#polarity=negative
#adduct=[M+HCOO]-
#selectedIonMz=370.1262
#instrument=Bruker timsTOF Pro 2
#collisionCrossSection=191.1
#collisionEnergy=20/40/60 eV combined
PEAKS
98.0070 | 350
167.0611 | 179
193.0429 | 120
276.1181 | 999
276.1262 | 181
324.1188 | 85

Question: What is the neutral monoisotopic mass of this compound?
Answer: 325.1283
Question: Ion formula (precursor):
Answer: C16H24N3O3S2-
Question: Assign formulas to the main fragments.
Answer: 324.1188 C15H22N3OS2-; 276.1181 C14H18N3OS-; 193.0429 C9H9N2OS-; 98.0070 C4H4NS-
Question: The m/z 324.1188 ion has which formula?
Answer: C15H22N3OS2-
Question: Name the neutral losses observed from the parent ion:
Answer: CH2O2 (formic acid from the adduct) to 324.1188
Question: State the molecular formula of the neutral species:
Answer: C15H23N3OS2
Question: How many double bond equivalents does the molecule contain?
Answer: 6
Question: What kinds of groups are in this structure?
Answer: urea, thioether, thiazole
Question: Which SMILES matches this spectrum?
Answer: C1CCC1(CNC(=O)NC(c1ncc(C)s1)C1CC1)SC
